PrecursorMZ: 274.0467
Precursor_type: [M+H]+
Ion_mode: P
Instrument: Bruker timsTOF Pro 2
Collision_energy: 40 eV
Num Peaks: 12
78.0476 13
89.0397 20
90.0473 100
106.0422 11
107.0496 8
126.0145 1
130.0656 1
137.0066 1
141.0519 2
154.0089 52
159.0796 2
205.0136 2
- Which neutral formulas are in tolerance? C10H9F2N3O2S (+3.9 ppm), C8H11F3NO4P (+6.0 ppm), C12H7F4NO2 (-6.8 ppm), C11H8N5O2P (-7.8 ppm), C13H8FN3OS (+8.1 ppm); 37 CHNOPSFCl formulas within 10 ppm
- Which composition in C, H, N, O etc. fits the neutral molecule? C10H9F2N3O2S
- Tentative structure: O=S(=O)(c1ccc(Cn2ccnn2)cc1)C(F)F
